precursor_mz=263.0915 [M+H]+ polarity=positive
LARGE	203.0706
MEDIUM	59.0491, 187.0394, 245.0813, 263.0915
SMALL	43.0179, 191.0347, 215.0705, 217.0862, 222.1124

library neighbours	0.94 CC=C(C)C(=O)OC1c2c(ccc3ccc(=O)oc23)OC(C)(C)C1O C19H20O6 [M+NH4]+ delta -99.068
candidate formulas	C10H10F4N4 (+0.2 ppm), C14H14O5 (+0.4 ppm), C7H17ClF2N4S (+4.5 ppm); 15 CHNOPSFCl formulas within 5 ppm
formula	C14H14O5
fragments	245.0813 C14H13O4+; 203.0706 C12H11O3+; 187.0394 C11H7O3+; 59.0491 C3H7O+
class	Coumarins and derivatives / Pyranocoumarins
np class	Shikimates and Phenylpropanoids; Coumarins
groups	alcohol, benzene ring
name	Khellactone
smiles	CC1(C)Oc2ccc3ccc(=O)oc3c2C(O)C1O
reported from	Peucedanum japonicum, Ammi visnaga, Seseli osseum, Seseli lehmannianum, among others
instrument	Orbitrap ID-X
collision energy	NCE 20%
